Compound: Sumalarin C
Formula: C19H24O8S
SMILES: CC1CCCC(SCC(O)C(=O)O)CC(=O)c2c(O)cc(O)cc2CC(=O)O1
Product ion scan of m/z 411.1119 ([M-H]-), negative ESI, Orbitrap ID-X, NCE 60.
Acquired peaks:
# +++ [30-100%]
120.996 [C3H5O3S-]
# ++ [5-30%]
289.106 [C16H17O5-]
# + [0-5%]
123.045,175.040,245.117 [C15H17O3-]
